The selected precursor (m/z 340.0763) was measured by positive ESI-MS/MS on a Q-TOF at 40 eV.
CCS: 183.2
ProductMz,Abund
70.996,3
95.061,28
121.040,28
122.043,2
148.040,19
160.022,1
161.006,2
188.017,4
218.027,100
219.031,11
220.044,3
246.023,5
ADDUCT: [M+H]+
FORMULA: C17H13N3O3S
SMILES: O=C(Cc1csc(-c2ccc3c(c2)OCO3)n1)Nc1cccnc1
